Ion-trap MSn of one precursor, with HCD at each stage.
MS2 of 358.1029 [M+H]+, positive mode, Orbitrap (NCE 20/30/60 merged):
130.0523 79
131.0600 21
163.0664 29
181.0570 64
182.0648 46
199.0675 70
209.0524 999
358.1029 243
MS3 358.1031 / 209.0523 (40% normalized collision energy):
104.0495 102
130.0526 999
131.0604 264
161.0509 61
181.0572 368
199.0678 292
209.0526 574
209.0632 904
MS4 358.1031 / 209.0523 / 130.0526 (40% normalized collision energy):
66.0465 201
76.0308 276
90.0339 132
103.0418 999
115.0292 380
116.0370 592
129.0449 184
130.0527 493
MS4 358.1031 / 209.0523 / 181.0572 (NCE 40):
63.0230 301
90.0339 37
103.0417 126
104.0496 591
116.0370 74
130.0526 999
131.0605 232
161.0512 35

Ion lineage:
C15H18F2N3O3S+, minus C5H11NO2S gives C10H7F2N2O+, minus C2HF2O gives C8H6N2+
C15H18F2N3O3S+, minus C5H11NO2S gives C10H7F2N2O+, minus CO gives C9H7F2N2+
Identify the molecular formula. C15H17F2N3O3S
Please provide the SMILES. FC(F)c1nc2cc(C(=O)N3CCCS(=O)(=O)CC3)ccc2n1C
